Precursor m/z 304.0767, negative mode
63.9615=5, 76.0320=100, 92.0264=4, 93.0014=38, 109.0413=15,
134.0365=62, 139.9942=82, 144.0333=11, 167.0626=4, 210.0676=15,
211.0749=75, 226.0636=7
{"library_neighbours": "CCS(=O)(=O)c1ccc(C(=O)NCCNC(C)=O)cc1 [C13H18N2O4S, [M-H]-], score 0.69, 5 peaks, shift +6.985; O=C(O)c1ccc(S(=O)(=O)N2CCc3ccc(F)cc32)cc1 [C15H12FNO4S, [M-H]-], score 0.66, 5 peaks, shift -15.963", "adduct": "[M-H]-", "neutral_mass": "305.0834", "formula": "C14H15N3O3S", "smiles": "CCS(=O)(=O)c1ccc(C(=O)Nc2ccnc(C)n2)cc1", "instrument": "Bruker timsTOF Pro 2", "collision_energy": "60 eV", "ccs": "174.7"}
